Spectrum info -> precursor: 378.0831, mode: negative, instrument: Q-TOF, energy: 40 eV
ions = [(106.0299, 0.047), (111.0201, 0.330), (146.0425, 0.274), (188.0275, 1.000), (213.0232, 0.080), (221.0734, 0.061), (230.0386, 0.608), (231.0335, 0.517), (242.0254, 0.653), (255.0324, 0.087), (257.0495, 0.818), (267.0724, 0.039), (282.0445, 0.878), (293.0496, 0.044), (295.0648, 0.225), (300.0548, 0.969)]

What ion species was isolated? [M-H]-. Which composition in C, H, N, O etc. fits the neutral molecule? C18H16ClF2N3O2. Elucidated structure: NC(=O)C1(NC(=O)c2cncc(-c3ccc(Cl)cc3)c2)CC(C(F)F)C1.
